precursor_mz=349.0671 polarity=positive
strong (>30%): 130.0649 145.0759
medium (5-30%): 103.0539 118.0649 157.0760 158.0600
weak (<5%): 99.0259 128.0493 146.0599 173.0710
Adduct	[M+H]+
Candidate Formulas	C16H16N2O3S2 (-1.2 ppm), C14H10F2N6OS (-1.9 ppm), C16H13F5OS (-2.6 ppm), C14H7F3N6O2 (+4.5 ppm); 61 CHNOPSFCl formulas within 5 ppm
Formula	C16H16N2O3S2
Precursor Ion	C16H17N2O3S2+
Fragments	158.0600 C10H8NO+, 157.0760 C10H9N2+, 145.0759 C9H9N2+, 130.0649 C9H8N+, 118.0649 C8H8N+
Smiles	CCc1ccc(S(=O)(=O)NCc2cccnc2-c2ccco2)s1
Instrument	Orbitrap ID-X
Collision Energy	60% (normalized)
